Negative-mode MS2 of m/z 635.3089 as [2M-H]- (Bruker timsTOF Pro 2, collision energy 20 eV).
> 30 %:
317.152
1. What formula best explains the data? C17H22N2O4
2. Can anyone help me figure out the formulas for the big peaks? 317.152 C17H21N2O4-
